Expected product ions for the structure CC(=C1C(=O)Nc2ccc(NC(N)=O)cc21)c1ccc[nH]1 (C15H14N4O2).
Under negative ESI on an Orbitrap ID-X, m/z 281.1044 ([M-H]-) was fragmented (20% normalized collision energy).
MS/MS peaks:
+++ >30%: [281.103 [C15H13N4O2-],238.098 [C14H12N3O-]]
++ 5-30%: [41.998 [CNO-]]
+ <5%: [264.077 [C15H10N3O2-]]
